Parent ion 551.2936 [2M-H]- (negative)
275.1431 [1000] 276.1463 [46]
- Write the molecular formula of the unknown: C12H24N2O3S
- Assign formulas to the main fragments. 275.1431 C12H23N2O3S-
- Instrument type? Bruker timsTOF Pro 2
- Energy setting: 20 eV
- CCS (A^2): 235.3
